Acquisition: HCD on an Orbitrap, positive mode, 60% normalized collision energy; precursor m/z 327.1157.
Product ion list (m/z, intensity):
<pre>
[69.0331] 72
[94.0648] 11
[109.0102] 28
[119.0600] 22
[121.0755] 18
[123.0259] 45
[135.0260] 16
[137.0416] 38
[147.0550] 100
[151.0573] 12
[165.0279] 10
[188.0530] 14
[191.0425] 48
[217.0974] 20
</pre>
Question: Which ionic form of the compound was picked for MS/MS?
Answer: [M+H]+
Question: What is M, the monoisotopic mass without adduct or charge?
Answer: 326.1089
Question: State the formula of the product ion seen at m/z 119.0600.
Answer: C7H7N2+
Question: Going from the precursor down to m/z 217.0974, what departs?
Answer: C6H6S
Question: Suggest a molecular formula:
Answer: C18H18N2O2S
Question: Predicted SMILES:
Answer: O=C1CN(C(=O)CCCSc2ccccc2)c2ccccc2N1
